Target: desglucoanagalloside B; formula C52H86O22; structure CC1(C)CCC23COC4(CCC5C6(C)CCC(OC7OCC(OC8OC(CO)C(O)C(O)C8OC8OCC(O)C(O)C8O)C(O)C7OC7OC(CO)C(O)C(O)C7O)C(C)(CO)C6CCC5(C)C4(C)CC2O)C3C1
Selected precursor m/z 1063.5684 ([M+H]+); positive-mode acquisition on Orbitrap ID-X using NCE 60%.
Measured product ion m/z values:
69.0332 63
73.0281 58
81.0695 47
85.0281 94
93.0697 45
95.0852 62
97.0281 100
105.0696 63
107.0853 56
109.1008 60
111.0803 31
119.0853 63
121.1011 48
133.1009 46
145.1008 36
147.1171 43
149.1330 31
159.1164 43
163.1482 31
